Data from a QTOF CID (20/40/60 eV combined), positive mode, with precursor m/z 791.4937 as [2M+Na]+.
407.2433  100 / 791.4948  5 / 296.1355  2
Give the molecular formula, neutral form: C22H32N4O2
